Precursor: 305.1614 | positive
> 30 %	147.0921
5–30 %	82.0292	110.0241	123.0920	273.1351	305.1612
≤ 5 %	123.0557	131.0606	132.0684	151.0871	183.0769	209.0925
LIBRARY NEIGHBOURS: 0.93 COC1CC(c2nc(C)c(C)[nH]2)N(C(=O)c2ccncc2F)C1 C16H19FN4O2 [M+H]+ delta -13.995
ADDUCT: [M+H]+
FORMULA: C15H20N4O3
FRAGMENTS: 147.0921 C9H11N2+, 110.0241 C5H4NO2+, 82.0292 C4H4NO+
SMILES: COC1CC(c2nc(C)c(C)[nH]2)N(C(=O)c2ocnc2C)C1
INSTRUMENT: Bruker timsTOF Pro 2
COLLISION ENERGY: 20/40/60 eV combined
CCS: 174.7
